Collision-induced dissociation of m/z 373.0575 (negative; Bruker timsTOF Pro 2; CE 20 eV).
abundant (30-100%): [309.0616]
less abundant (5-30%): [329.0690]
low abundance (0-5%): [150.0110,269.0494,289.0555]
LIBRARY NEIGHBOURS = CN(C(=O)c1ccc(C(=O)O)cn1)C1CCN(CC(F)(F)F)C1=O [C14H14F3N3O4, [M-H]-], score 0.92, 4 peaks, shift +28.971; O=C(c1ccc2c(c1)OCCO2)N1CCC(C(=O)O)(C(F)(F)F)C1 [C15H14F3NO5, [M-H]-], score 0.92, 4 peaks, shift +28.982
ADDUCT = [M-H]-
FORMULA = C16H14ClF3N2O3
NEUTRAL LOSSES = CO2 (carbon dioxide) to 329.0690
GROUPS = carboxylic acid, amide, benzene ring, indole, pyrrolidine, trifluoromethyl, aryl chloride
NAME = 1-[2-(6-chloro-1H-indol-1-yl)acetyl]-3-(trifluoromethyl)pyrrolidine-3-carboxylic acid
SMILES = O=C(Cn1ccc2ccc(Cl)cc21)N1CCC(C(=O)O)(C(F)(F)F)C1
